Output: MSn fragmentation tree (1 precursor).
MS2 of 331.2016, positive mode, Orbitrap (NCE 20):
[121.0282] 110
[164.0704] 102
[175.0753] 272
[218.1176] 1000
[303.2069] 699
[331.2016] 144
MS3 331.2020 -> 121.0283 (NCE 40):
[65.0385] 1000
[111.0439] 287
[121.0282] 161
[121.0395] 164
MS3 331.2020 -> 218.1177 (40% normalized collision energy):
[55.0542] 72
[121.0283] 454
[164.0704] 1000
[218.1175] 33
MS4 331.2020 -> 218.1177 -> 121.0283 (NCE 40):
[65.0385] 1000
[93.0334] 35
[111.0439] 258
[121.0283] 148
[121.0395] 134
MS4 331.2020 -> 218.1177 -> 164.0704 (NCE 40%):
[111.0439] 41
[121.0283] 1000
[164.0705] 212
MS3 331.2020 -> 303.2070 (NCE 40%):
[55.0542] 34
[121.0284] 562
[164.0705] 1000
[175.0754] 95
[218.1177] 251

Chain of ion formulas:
C19H27N2O3+ -(C12H22N2O)-> C7H5O2+
C19H27N2O3+ -(C6H11NO)-> C13H16NO2+ -(C6H11N)-> C7H5O2+
C19H27N2O3+ -(C6H11NO)-> C13H16NO2+ -(C4H6)-> C9H10NO2+
C19H27N2O3+ -(CO)-> C18H27N2O2+
- Which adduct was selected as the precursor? [M+H]+
- Molecular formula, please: C19H26N2O3
- Proposed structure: CC(C)CC1C(=O)NCCN1C(=O)c1ccc(OCC2CC2)cc1
